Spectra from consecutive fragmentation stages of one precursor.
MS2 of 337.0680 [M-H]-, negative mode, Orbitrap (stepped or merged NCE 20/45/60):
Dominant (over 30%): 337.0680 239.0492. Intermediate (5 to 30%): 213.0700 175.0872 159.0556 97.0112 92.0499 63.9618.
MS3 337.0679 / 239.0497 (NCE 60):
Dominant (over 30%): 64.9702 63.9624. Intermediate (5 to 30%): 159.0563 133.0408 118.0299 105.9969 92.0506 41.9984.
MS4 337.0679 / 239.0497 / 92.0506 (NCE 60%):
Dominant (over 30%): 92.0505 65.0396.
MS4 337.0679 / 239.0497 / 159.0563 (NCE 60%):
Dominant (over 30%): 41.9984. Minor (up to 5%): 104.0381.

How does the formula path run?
C15H17N2O3S2-, minus C5H6S gives C10H11N2O3S-, minus C4H5NO3S gives C6H6N-
- Write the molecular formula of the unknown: C15H18N2O3S2
- Output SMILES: CC(C)NS(=O)(=O)c1ccc(NC(=O)Cc2cccs2)cc1
